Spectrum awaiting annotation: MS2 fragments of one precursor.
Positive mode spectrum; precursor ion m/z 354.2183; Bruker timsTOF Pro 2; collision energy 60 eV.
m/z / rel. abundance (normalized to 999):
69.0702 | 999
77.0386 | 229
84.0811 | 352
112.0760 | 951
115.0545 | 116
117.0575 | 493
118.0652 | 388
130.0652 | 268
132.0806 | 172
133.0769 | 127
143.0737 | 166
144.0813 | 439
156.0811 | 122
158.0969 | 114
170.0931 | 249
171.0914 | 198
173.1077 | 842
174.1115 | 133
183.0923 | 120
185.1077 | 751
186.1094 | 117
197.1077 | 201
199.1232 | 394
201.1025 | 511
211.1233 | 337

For [M+H]+ the neutral molecule weighs 354.2183 - 1.0073 = 353.2110.
Formula: C21H27N3O2, +2.0 ppm, RDBE 10 (one of 31 candidates at 10 ppm).
With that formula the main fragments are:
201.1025 C12H13N2O+, loss of C9H15NO
199.1232 C13H15N2+, loss of C8H13NO2
185.1077 C12H13N2+, loss of C9H15NO2
173.1077 C11H13N2+, loss of C10H15NO2
118.0652 C8H8N+, loss of C13H20N2O2
117.0575 C8H7N+, loss of C13H21N2O2
112.0760 C6H10NO+, loss of C15H18N2O
84.0811 C5H10N+, loss of C16H18N2O2; tetrahydropyridinium (piperidine type)
69.0702 C5H9+, loss of C16H19N3O2
Annotated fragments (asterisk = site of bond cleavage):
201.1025 *OC(*)c1c(C)nn(-c2ccccc2)c1C
185.1077 *C(*)c1c(C)nn(-c2ccccc2)c1C
173.1077 *c1c(C)nn(-c2ccccc2)c1C
112.0760 *C(=O)N1CCCCC1
This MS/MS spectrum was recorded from Cc1nn(-c2ccccc2)c(C)c1C1OCCC1C(=O)N1CCCCC1, which has the formula C21H27N3O2.
